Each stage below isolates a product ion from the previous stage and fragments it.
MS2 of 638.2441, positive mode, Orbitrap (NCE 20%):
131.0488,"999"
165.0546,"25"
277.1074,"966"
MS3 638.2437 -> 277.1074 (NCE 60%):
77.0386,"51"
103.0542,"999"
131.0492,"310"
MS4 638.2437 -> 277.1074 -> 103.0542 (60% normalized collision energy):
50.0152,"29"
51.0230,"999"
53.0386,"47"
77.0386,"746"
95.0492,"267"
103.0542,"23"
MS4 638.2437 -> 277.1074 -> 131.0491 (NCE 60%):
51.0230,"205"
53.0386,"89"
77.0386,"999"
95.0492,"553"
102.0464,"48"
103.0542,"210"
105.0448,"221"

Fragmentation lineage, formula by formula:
C30H40NO14+ -(C15H23NO9)-> C15H17O5+ -(C7H10O5)-> C8H7+
C30H40NO14+ -(C15H23NO9)-> C15H17O5+ -(C6H10O4)-> C9H7O+
1. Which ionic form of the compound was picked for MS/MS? [M+NH4]+
2. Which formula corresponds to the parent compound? C30H36O14
3. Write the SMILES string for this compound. OC1C(OC2OC=CC3(OC4OC(C)C(O)C(OC(=O)C=Cc5ccccc5)C4O)C(=O)C=C(C)C23)OC(CO)C(O)C1O
